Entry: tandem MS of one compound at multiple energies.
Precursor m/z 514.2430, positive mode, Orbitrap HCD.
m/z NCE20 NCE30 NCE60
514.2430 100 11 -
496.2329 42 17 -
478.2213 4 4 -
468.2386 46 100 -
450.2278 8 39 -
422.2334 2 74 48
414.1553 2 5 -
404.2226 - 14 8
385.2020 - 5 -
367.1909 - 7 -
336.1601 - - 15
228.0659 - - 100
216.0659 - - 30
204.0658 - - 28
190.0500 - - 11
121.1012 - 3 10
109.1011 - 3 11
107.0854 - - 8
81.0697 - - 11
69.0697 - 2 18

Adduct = [M+H]+
Formula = C28H35NO8
Smiles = CC(C)=CCCC1(C)Oc2cc3c(c4c2C2C(O4)C(C)(O)CCC21)CN(C(CCC(=O)O)C(=O)O)C3=O
